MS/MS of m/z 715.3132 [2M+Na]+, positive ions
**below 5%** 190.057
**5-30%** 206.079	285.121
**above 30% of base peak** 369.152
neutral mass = 346.1617
formula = C15H21F3N4O2
fragments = 206.079 C9H11F3NO+
groups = urea; pyrrolidine; trifluoromethyl
smiles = CCC(NC(=O)N1CC2CCCC2(C(F)(F)F)C1)c1noc(C)n1
instrument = Bruker timsTOF Pro 2
collision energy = 60 eV
ccs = 260.0
